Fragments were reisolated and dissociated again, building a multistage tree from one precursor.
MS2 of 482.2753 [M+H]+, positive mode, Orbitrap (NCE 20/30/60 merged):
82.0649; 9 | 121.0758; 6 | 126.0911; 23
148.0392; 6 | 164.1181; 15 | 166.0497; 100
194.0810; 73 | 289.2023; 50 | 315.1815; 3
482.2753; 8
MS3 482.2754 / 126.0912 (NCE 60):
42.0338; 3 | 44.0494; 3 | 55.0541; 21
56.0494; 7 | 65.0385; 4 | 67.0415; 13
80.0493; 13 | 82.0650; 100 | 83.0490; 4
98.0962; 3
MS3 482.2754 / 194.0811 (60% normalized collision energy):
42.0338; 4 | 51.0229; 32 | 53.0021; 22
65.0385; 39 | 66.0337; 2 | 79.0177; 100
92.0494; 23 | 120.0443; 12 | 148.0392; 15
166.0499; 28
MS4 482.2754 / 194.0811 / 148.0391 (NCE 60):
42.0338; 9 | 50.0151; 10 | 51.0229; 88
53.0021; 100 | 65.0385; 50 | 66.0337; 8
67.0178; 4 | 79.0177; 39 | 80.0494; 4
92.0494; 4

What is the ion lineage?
C26H36N5O4+, minus C19H24N4O3 gives C7H12NO+
C26H36N5O4+, minus C16H24N4O gives C10H12NO3+, minus C2H6O gives C8H6NO2+
Formula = C26H35N5O4
Smiles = C(=O)(c1c(C)[nH]c(C(=O)OCC)c1C)N1CCC(CC(=O)N2CCN(c3ccccn3)CC2)CC1
